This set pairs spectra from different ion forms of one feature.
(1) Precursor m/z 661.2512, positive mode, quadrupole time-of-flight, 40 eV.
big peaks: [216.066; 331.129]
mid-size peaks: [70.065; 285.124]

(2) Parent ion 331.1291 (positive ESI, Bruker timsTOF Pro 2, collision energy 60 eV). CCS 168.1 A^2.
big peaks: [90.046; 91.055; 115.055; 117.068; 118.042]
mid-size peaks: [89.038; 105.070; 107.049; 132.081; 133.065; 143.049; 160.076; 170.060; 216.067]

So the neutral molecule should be 330.1220 from 661.2512 as [2M+H]+, 330.1218 from 331.1291 as [M+H]+.
formula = C17H18N2O5
fragments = from the [2M+H]+ precursor, 331.129 C17H19N2O5+; 285.124 C16H17N2O3+; 216.066 C12H10NO3+; 70.065 C4H8N+
smiles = O=C1CC(Cc2ccc(C(=O)N3CCCC3C(=O)O)cc2)C(=O)N1
name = 1-{4-[(2,5-dioxopyrrolidin-3-yl)methyl]benzoyl}pyrrolidine-2-carboxylic acid
